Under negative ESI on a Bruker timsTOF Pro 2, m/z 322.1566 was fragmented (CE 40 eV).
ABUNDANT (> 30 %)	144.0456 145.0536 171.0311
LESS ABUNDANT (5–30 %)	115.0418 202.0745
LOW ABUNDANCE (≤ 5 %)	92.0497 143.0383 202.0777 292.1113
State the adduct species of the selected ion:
[M-H]-
State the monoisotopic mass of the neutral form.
323.1634
Deduce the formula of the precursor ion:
C19H20N3O2-
What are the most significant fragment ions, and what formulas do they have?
202.0745 C11H10N2O2-, 171.0311 C10H5NO2-, 145.0536 C9H7NO-, 144.0456 C9H6NO-, 115.0418 C8H5N-
Assign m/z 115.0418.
C8H5N-
What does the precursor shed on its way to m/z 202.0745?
C8H10N
So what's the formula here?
C19H21N3O2
What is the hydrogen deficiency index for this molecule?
11
Functional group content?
amide; methoxy; benzene ring; pyridine; indole
Translate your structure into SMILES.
COc1cccc2[nH]cc(CC(=O)N(C)CCc3ccccn3)c12
